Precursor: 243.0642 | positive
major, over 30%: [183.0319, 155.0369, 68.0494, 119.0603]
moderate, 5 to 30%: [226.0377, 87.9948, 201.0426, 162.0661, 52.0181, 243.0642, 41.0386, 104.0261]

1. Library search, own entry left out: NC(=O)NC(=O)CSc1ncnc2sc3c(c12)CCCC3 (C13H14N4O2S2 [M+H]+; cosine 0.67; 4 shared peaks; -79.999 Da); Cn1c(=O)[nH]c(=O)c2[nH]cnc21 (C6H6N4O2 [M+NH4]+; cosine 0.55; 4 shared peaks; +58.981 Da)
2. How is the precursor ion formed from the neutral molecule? [M+H]+
3. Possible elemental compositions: C9H11ClN4O2 (-0.5 ppm), C6H14N2O6S (-1.4 ppm), C15H11FS (+1.5 ppm), C8H19O2PS2 (+2.1 ppm), C7H7FN6O3 (+2.3 ppm); 13 CHNOPSFCl formulas within 5 ppm
4. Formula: C9H11ClN4O2
5. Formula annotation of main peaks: 226.0377 C9H9ClN3O2+, 201.0426 C8H10ClN2O2+, 183.0319 C8H8ClN2O+, 162.0661 C8H8N3O+, 68.0494 C4H6N+, 52.0181 C3H2N+, 41.0386 C3H5+
6. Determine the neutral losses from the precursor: H3N (ammonia) to 226.0377
7. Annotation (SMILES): C1CCN(Cc2nc(O)nc(O)c2Cl)C1=N
8. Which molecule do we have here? Tipiracil
9. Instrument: Orbitrap ID-X, MSn scans merged into one pseudo-MS2
10. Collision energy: NCE 20/30/40/60 merged
